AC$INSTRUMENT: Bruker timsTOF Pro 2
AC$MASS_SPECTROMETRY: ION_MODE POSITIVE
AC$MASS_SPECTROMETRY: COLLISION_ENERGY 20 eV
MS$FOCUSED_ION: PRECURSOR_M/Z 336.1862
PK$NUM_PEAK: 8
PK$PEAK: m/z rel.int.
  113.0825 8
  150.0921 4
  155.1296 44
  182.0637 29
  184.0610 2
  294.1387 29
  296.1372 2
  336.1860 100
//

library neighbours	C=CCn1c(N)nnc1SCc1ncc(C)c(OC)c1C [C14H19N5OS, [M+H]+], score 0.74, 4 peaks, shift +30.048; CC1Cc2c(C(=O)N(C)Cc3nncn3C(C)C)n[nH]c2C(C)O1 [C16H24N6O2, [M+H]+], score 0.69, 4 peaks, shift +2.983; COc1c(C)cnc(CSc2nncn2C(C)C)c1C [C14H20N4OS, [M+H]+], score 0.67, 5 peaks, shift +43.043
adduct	[M+H]+
formula	C16H25N5OS
precursor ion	C16H26N5OS+
fragments	294.1387 C13H20N5OS+, 182.0637 C9H12NOS+, 155.1296 C7H15N4+, 150.0921 C9H12NO+, 113.0825 C4H9N4+
rdbe	7
name	5-{[(4-methoxy-3,5-dimethylpyridin-2-yl)methyl]sulfanyl}-N,N-dimethyl-4-(propan-2-yl)-4H-1,2,4-triazol-3-amine
smiles	COc1c(C)cnc(CSc2nnc(N(C)C)n2C(C)C)c1C
